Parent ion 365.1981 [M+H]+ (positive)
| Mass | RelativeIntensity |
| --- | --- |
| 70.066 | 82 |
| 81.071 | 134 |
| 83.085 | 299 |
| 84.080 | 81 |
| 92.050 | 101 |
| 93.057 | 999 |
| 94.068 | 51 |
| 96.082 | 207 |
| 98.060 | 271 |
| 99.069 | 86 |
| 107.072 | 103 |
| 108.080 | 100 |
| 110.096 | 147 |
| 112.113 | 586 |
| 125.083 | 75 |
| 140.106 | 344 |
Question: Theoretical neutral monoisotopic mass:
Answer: 364.1899
Question: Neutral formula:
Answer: C21H24N4O2
Question: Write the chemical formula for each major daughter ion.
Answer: 112.113 C7H14N+, 110.096 C7H12N+, 96.082 C6H10N+, 93.057 C6H7N+, 83.085 C6H11+
Question: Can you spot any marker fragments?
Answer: 84.080 = tetrahydropyridinium (piperidine type)
Question: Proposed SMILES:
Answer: CC1CC(c2nc(-c3cccc(OCc4cccnc4)c3)no2)CCN1C
Question: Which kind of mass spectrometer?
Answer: Bruker timsTOF Pro 2
Question: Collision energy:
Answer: 60 eV
Question: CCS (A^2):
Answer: 182.0
